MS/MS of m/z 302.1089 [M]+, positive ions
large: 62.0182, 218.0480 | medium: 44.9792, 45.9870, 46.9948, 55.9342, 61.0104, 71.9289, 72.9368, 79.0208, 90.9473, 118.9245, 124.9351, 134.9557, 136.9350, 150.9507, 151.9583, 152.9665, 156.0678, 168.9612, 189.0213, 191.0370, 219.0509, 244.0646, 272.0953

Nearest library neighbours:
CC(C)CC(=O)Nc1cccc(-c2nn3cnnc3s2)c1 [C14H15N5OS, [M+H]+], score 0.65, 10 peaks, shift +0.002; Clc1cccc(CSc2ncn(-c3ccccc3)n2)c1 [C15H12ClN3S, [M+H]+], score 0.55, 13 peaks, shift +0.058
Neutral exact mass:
302.1089
Assigned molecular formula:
C16H18N2O2S
What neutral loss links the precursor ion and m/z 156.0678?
C6H10O2S
Instrument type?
Orbitrap ID-X
Energy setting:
60% (normalized)
